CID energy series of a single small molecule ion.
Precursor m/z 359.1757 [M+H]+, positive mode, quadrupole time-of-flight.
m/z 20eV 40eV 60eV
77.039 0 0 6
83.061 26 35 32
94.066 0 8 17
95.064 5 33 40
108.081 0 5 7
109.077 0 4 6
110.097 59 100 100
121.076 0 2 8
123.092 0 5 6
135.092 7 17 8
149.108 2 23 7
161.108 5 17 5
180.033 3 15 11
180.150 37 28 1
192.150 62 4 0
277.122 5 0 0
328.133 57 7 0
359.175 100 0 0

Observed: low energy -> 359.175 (C18H24ClN6+) base peak; high energy -> 110.097 (C7H12N+) base peak.
1. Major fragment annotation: 328.133 C17H19ClN5+; 192.150 C11H18N3+; 180.150 C10H18N3+; 180.033 C8H7ClN3+; 161.108 C10H13N2+; 149.108 C9H13N2+; 135.092 C8H11N2+; 110.097 C7H12N+
2. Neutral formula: C18H23ClN6
3. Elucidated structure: Cc1c(Cl)cnc(NCC2CCCN(C)C2c2cncn2C)c1C#N
